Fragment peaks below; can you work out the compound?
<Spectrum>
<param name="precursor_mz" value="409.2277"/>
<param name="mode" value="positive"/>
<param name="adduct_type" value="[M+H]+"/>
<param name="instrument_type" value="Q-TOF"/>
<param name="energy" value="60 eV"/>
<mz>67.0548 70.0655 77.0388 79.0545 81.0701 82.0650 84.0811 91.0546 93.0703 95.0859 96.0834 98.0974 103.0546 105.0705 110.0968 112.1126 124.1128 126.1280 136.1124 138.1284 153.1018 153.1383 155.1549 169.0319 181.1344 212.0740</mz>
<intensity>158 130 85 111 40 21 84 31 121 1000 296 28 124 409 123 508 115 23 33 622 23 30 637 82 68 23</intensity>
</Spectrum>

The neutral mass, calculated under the [M+H]+ assumption, is 409.2277 - 1.0073 = 408.2204 Da.
72 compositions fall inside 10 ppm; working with C20H32N4O3S (+2.2 ppm; RDBE 7).
Interpretation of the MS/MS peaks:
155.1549 C9H19N2+, loss of C11H14N2O3S
138.1284 C9H16N+, loss of C11H17N3O3S
112.1126 C7H14N+, loss of C13H19N3O3S
105.0705 C8H9+, loss of C12H24N4O3S
95.0859 C7H11+, loss of C13H22N4O3S
70.0655 C4H8N+, loss of C16H25N3O3S; pyrrolinium (proline/pyrrolidine immonium)
67.0548 C5H7+, loss of C15H26N4O3S
Substructure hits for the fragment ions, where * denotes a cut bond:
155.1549 *N1CCCC12CCN(C)CC2
138.1284 *CCCC1(*)CCN(C)CC1
112.1126 *CC1(*)CCN(C)CC1
105.0705 *c1cccc(C(*)C)c1
Assigned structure CC(NC(=O)N1CCCC12CCN(C)CC2)c1cccc(S(=O)(=O)N(C)C)c1; molecular formula C20H32N4O3S.
